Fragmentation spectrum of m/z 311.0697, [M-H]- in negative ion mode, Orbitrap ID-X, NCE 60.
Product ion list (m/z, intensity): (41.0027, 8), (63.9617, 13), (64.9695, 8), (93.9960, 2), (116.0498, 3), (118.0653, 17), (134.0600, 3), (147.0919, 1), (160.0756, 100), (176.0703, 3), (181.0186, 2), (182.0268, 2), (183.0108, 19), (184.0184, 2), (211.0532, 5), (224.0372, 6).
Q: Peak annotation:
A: 224.0372 C10H10NO3S-; 211.0532 C9H11N2O2S-; 160.0756 C10H10NO-; 118.0653 C8H8N-; 64.9695 HO2S-; 63.9617 O2S-; 41.0027 C2HO-
Q: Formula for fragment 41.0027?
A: C2HO-
Q: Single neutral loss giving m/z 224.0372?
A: C3H5NO2
Q: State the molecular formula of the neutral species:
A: C13H16N2O5S
Q: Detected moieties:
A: carboxylic acid; amide; sulfonamide; benzene ring
Q: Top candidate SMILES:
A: CC(=O)N1CCc2ccc(S(=O)(=O)N(C)CC(=O)O)cc21
